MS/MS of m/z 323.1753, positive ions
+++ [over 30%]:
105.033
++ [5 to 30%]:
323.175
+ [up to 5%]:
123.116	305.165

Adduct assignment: [M+H]+
Possible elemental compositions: C20H22N2O2 (-0.3 ppm), C10H20F2N8O2 (+0.9 ppm), C17H26ClF3 (+1.6 ppm), C15H23ClN6 (+2.3 ppm), C13H19FN8O (+4.5 ppm); 14 CHNOPSFCl formulas within 5 ppm
Candidate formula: C20H22N2O2
Annotated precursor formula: C20H23N2O2+
Fragment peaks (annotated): 305.165 C20H21N2O+; 105.033 C7H5O+
Any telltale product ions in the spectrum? 105.033 = benzoyl
SMILES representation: CC1CN(C(=O)c2ccccc2)C(C)CN1C(=O)c1ccccc1
Instrument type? Orbitrap ID-X
CE: NCE 20%
